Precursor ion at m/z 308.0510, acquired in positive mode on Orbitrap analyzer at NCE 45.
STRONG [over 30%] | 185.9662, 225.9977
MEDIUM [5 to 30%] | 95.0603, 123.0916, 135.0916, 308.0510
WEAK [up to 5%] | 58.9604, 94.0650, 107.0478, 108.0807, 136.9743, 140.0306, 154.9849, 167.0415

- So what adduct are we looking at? [M+H]+
- Monoisotopic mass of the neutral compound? 307.0433
- Assign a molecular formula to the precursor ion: C12H15BrN5+
- Interpreted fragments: 225.9977 C8H9BrN3+, 185.9662 C5H5BrN3+, 135.0916 C8H11N2+
- The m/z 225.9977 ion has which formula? C8H9BrN3+
- Loss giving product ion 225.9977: C4H6N2
- Formula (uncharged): C12H14BrN5
- Sum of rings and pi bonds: 8
- Structural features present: aniline nitrogen; pyrazole; pyrimidine; aryl bromide
- Inferred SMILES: Cc1cnn(CC2CN(c3ncc(Br)cn3)C2)c1
